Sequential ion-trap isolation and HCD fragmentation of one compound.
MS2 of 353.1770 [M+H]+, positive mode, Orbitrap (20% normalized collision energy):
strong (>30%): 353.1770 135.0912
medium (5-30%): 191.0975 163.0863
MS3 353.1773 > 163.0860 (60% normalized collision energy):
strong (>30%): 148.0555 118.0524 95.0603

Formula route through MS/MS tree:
C20H22FN4O+ -(C11H11FN2)-> C9H11N2O+
Which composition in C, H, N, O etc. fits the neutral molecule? C20H21FN4O
Give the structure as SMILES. Cc1ccc(F)cc1C1(c2noc(C3CCc4cnn(C)c4C3)n2)CC1
